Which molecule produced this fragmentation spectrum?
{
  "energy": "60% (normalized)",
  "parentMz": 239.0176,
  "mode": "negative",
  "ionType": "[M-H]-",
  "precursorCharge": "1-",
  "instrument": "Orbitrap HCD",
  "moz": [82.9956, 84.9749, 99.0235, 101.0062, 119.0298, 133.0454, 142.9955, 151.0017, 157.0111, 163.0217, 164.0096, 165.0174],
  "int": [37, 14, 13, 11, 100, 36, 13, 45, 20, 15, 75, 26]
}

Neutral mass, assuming [M-H]-: 239.0176 + 1.0073 = 240.0249 Da.
12 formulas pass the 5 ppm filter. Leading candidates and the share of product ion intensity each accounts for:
C5H10FN4O2PS +1.1 ppm, 100%
C11H9FO3S -3.2 ppm, 100%
C5H8F4O6 -3.4 ppm, 48%
Result: C11H9FO3S (-3.2 ppm, RDBE 7). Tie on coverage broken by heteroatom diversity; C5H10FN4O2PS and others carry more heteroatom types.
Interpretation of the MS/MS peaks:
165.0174 C9H6FS-, loss of C2H2O3
164.0096 C9H5FS-, loss of C2H3O3
163.0217 C9H7OS-, loss of C2HFO2
157.0111 C10H5S-, loss of CH3FO3
151.0017 C8H4FS-, loss of C3H4O3
142.9955 C9H3S-, loss of C2H5FO3
Product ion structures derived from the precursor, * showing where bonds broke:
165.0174 *Cc1c(*)sc2cccc(F)c12
164.0096 *Cc1c(*)sc2cccc(F)c12
151.0017 *c1sc2cccc(F)c2c1*
Our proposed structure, c1cc(F)c2c(COC)c(C(=O)O)sc2c1, matches the formula C11H9FO3S.
